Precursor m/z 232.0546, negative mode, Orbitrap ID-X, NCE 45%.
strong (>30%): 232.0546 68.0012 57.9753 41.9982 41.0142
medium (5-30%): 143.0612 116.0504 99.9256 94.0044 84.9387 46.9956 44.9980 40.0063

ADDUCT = [M-H]-
FORMULA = C11H11N3OS
DIAGNOSTIC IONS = 41.9982 = cyanate
GROUPS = thioether; benzene ring
SMILES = CSc1nc(=O)c(Cc2ccccc2)n[nH]1
